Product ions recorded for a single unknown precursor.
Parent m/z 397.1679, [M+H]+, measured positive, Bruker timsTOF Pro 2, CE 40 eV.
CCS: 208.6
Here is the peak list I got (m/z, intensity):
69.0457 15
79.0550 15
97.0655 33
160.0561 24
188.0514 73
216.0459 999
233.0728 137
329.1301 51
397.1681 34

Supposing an [M+H]+ ion, M works out to 397.1679 - 1.0073 = 396.1606 Da.
Accurate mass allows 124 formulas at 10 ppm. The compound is C21H21FN4O3 (+2.2 ppm, 13 rings plus double bonds).
Explaining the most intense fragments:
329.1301 C18H18FN2O3+, loss of C3H4N2
233.0728 C12H10FN2O2+, loss of C9H12N2O
216.0459 C12H7FNO2+, loss of C9H15N3O
188.0514 C11H7FNO+, loss of C10H15N3O2
97.0655 C6H9O+, loss of C15H13FN4O2
Suggested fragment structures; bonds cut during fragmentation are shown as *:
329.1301 *CC1CC(O)C(NC(=O)c2ccc(Oc3ccc(F)cc3)nc2)C1
233.0728 *NC(=O)c1ccc(Oc2ccc(F)cc2)nc1
216.0459 *C(=O)c1ccc(Oc2ccc(F)cc2)nc1
188.0514 *c1ccc(Oc2ccc(F)cc2)nc1
Solution: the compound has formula C21H21FN4O3 and SMILES O=C(NC1CC(Cn2ccnc2)CC1O)c1ccc(Oc2ccc(F)cc2)nc1.
